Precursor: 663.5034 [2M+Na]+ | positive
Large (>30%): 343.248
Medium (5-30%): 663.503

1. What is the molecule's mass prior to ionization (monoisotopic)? 320.2576
2. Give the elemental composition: C18H32N4O
3. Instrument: Bruker timsTOF Pro 2
4. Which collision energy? 20 eV
5. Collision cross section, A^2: 276.1
